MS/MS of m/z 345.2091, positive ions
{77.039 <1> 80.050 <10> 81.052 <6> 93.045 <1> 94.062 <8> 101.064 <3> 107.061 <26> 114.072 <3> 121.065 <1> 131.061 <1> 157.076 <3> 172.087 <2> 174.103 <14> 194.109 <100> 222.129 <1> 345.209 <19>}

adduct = [M+H]+
neutral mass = 344.2012
formula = C19H25FN4O
fragments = 194.109 C10H13FN3+, 174.103 C10H12N3+, 107.061 C6H7N2+, 80.050 C5H6N+
smiles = CN(Cc1ccc(CO)cc1)CC1CC(F)CN1Cc1ncccn1
instrument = Bruker timsTOF Pro 2
collision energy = stepped 20/40/60 eV
ccs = 178.7
